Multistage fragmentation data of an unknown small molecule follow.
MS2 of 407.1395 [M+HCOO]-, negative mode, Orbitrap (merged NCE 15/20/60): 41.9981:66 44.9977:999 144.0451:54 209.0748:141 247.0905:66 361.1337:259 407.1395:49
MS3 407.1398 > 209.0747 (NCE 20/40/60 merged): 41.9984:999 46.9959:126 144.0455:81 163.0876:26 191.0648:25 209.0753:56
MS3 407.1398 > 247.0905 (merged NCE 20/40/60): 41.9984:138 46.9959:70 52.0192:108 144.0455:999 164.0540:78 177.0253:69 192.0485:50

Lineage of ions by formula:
C18H23N4O5S- -(C8H10N2O4)-> C10H13N2OS-
C18H23N4O5S- -(C5H8N2O4)-> C13H15N2OS-
FORMULA	C17H22N4O3S
SMILES	CSCc1cccc(CNC(=O)NC2CCOC2c2nc(C)no2)c1
